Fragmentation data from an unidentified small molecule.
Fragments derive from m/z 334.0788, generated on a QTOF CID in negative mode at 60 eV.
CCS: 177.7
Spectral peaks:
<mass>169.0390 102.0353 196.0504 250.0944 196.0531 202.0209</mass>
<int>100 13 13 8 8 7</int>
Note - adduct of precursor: [M-H]-. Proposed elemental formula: C16H18ClN3OS. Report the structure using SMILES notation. CSCC1CCN(C(=O)c2c[nH]nc2-c2ccccc2Cl)C1.
